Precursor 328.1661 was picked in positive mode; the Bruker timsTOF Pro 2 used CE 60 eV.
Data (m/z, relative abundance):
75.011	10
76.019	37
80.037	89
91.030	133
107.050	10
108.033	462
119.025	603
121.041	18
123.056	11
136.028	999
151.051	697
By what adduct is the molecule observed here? [M+H]+. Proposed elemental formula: C18H21N3O3. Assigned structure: COc1ccc(NC(=O)N2CCC(c3ccc(O)cc3)CC2)cn1.
